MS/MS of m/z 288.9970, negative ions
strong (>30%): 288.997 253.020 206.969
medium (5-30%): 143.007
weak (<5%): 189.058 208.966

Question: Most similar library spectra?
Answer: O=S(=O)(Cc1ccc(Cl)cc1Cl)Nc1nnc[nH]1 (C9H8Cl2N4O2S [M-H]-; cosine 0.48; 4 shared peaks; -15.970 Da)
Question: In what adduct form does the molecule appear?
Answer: [M-H]-
Question: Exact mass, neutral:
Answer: 290.0041
Question: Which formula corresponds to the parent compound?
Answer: C9H8ClFN4O2S
Question: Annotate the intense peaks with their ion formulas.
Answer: 253.020 C9H6FN4O2S-; 206.969 C7H5ClFO2S-; 143.007 C7H5ClF-
Question: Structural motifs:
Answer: sulfonamide; benzene ring; aryl fluoride; aryl chloride
Question: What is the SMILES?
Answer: Cc1cc(S(=O)(=O)Nc2nnc[nH]2)c(Cl)cc1F
Question: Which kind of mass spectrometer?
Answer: Bruker timsTOF Pro 2
Question: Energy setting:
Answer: 20 eV
Question: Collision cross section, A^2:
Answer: 154.1
